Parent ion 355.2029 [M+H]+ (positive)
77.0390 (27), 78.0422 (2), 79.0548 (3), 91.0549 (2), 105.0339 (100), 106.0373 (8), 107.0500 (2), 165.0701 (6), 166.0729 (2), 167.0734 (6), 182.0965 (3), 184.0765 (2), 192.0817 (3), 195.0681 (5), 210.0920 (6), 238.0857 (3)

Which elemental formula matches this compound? C21H26N2O3
MS2 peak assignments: 210.0920 C14H12NO+, 105.0339 C7H5O+, 77.0390 C6H5+
List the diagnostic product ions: 105.0339 = benzoyl; 77.0390 = phenyl
Please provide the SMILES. CCN(CC(C)(C)O)C(=O)c1ccc(C)c(NC(=O)c2ccccc2)c1
Instrument: Bruker timsTOF Pro 2
Collision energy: 60 eV
Collision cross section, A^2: 192.2
